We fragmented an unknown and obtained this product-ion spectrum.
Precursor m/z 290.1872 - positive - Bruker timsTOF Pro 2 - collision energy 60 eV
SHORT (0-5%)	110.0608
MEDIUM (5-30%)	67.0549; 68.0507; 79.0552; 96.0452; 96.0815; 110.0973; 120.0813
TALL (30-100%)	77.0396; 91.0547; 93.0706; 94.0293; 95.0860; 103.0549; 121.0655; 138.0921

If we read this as [M+H]+, the neutral should be 290.1872 - 1.0073 = 289.1799 Da.
At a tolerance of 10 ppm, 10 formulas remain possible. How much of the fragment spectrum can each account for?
C9H23N9S +0.7 ppm, 49%
C16H23N3O2 +3.1 ppm, 100%
C11H24ClN7 +6.1 ppm, 52%
C9H20FN9O +8.4 ppm, 94%
C11H21F2N7 -9.4 ppm, 49%
Top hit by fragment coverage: C16H23N3O2 [+3.1 ppm, RDBE 7]
Product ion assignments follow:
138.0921 C8H12NO+, loss of C8H12N2O
121.0655 C8H9O+, loss of C8H15N3O
94.0293 C5H4NO+, loss of C11H20N2O
93.0706 C7H9+, loss of C9H15N3O2
77.0396 C6H5+, loss of C10H19N3O2
The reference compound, C1C(=O)NC2CCCCC12NC(=O)c1cccn1C(C)C, has the formula C16H23N3O2.
